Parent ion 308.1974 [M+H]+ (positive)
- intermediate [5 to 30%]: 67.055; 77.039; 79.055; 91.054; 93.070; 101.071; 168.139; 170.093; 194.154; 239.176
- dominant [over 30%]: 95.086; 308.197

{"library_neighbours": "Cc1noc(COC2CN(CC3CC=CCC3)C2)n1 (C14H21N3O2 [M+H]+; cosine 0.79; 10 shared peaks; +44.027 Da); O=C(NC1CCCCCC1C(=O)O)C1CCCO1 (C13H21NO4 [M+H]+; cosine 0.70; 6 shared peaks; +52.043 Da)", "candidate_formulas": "C16H25N3O3 (+1.7 ppm), C14H30NO4P (-3.7 ppm), C14H22FN7 (-6.3 ppm); 14 CHNOPSFCl formulas within 10 ppm", "formula": "C16H25N3O3", "fragments": "168.139 C10H18NO+; 95.086 C7H11+; 93.070 C7H9+", "smiles": "Cc1noc(COC2CN(C3CCCC34CCOCC4)C2)n1", "instrument": "Bruker timsTOF Pro 2", "collision_energy": "20/40/60 eV combined", "ccs": "171.6"}
